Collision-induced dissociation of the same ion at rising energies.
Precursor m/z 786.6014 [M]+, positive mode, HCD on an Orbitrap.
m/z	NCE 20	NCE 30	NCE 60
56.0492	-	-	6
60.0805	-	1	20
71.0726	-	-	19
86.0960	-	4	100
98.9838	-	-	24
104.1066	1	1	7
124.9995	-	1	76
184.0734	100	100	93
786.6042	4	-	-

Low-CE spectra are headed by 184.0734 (C5H15NO4P+); high-CE spectra are headed by 86.0960 (C5H12N+).
What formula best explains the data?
C44H85NO8P+
Which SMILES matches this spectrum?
CCCCCCCCC=CCCCCCCCC(=O)OCC(COP(=O)(O)OCC[N+](C)(C)C)OC(=O)CCCCCCCC=CCCCCCCCC
